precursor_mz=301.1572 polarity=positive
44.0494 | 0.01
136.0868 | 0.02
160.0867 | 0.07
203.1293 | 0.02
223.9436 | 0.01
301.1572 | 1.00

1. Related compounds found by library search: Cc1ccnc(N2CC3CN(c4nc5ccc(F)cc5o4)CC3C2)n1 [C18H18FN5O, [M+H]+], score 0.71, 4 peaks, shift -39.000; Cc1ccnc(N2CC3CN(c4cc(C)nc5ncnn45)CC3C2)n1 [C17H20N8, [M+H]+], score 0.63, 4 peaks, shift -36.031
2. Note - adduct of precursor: [M+H]+
3. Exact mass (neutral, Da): 300.1499
4. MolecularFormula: C15H17FN6
5. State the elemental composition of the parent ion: C15H18FN6+
6. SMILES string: c1cnc(N2CC3CN(c4ncncc4F)CC3C2)nc1C
7. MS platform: Orbitrap ID-X
8. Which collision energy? NCE 20
